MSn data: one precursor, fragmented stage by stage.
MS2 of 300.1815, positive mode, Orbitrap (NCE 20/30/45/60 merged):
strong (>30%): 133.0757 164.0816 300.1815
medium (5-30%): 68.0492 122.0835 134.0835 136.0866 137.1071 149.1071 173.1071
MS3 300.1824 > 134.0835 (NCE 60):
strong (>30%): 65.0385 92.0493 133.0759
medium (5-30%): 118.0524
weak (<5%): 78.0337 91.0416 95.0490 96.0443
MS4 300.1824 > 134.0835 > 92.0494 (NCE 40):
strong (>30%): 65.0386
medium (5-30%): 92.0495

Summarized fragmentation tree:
C16H22N5O+ -(C8H12N3O)-> C8H10N2+ -(C2H4N)-> C6H6N+
What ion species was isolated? [M+H]+. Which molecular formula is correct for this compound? C16H21N5O. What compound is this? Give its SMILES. c1(C)nc2n(n1)CC(C(=O)Nc1ccccc1N(C)C)CC2.
